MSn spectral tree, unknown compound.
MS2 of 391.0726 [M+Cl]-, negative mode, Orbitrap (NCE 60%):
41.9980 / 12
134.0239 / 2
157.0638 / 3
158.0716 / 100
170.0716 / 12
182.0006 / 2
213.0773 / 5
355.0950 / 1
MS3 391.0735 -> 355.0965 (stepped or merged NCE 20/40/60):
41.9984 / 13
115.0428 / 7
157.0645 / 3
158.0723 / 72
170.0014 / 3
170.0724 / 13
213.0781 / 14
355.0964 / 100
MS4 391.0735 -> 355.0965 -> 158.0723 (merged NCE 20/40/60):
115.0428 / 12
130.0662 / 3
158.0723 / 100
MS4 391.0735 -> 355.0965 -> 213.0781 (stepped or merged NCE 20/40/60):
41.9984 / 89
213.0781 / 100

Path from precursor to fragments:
C18H17Cl2N4O2- -(ClH)-> C18H16ClN4O2- -(C9H8ClNO2)-> C9H8N3-
C18H17Cl2N4O2- -(ClH)-> C18H16ClN4O2- -(C7H7ClO)-> C11H9N4O-
1. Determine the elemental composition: C18H17ClN4O2
2. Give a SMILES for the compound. COc1cc(Cl)cc(C(=O)NCCc2nc(-c3ccccc3)n[nH]2)c1
